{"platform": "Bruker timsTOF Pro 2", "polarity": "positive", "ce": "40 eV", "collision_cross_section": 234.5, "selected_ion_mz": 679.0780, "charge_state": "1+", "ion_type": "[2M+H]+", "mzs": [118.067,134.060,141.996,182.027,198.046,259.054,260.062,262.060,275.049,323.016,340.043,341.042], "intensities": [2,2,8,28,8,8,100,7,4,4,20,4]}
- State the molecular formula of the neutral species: C13H13N3O4S2
- Resolved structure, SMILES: NS(=O)(=O)c1ccc2c(c1)CCN2Cc1csc([N+](=O)[O-])c1
